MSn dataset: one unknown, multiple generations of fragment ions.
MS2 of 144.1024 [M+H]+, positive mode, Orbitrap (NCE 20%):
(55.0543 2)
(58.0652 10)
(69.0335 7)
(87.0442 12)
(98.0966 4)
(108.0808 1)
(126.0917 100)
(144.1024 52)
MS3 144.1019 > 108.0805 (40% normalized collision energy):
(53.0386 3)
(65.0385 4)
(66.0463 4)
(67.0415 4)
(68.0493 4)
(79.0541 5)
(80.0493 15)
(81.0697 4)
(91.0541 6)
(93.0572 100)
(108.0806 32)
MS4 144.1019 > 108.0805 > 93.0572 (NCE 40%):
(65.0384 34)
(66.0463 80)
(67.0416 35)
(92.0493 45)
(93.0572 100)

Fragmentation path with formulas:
C7H14NO2+ -(H4O2)-> C7H10N+ -(CH3)-> C6H7N+
What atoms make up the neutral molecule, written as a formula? C7H13NO2
Proposed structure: CCC1NCCC1C(=O)O
